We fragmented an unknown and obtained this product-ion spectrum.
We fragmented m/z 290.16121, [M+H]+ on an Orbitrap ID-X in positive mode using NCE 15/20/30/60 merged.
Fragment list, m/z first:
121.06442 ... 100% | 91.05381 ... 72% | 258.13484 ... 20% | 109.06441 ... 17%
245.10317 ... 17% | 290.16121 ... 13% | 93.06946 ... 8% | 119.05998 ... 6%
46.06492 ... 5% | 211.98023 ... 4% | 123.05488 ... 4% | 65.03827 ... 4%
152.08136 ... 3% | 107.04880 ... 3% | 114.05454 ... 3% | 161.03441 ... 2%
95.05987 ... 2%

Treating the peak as [M+H]+ leaves a neutral of 290.16121 - 1.0073 = 289.1539 Da.
How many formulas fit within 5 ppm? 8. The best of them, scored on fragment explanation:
C14H19N5O2 +0.2 ppm, 98%
C9H20ClN9 +3.2 ppm, 33%
C11H20FN5O3 -3.7 ppm, 82%
C14H19N5O2 is favoured by the fragmentation data (+0.2 ppm; RDBE 8).
Assign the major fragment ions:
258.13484 C13H16N5O+, loss of methanol (CH4O)
245.10317 C12H13N4O2+, loss of dimethylamine or ethylamine (C2H7N)
121.06442 C8H9O+, loss of C6H11N5O
109.06441 C7H9O+, loss of C7H11N5O
91.05381 C7H7+, loss of C7H13N5O2; benzyl/tropylium
The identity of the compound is COc1ccccc1Cn1cc(CNC(=O)N(C)C)nn1, formula C14H19N5O2.
